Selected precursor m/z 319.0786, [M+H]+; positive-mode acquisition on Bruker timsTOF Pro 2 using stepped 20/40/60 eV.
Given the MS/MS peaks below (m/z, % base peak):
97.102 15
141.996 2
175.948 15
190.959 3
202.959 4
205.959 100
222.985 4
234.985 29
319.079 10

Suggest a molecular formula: C12H18N2O4S2. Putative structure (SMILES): CCC1C(C)CCN1S(=O)(=O)c1csnc1C(=O)OC.
